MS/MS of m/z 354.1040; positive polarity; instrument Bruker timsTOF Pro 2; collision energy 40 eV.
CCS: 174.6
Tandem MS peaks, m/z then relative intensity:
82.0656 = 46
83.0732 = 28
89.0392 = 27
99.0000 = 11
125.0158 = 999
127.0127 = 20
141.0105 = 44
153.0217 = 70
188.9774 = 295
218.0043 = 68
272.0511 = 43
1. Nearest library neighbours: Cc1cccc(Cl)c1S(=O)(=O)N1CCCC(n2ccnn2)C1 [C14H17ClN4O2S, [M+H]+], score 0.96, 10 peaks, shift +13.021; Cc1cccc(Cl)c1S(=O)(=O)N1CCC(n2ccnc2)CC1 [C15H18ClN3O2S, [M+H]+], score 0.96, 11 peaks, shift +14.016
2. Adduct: [M+H]+
3. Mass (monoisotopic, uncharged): 353.0965
4. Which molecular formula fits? C16H20ClN3O2S
5. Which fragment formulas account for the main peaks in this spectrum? 272.0511 C12H15ClNO2S+, 218.0043 C8H9ClNO2S+, 188.9774 C7H6ClO2S+, 125.0158 C7H6Cl+, 82.0656 C5H8N+
6. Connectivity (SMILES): Cc1cnn(C2CCCN(S(=O)(=O)c3c(C)cccc3Cl)C2)c1
7. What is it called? 1-(2-chloro-6-methylbenzenesulfonyl)-3-(4-methyl-1H-pyrazol-1-yl)piperidine
